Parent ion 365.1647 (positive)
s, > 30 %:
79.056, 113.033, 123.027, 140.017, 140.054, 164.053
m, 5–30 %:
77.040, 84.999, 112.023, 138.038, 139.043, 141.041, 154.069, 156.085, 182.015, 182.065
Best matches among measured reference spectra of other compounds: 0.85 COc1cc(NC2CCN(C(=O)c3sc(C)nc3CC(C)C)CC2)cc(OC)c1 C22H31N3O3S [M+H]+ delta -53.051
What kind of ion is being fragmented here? [M+H]+
Give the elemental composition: C17H24N4O3S
Molecular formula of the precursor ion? C17H25N4O3S+
Putative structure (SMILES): COC1CC(c2nnc(C)o2)N(C(=O)c2sc(C)nc2CC(C)C)C1
Instrument: Bruker timsTOF Pro 2
Energy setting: 60 eV
Collision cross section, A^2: 183.3
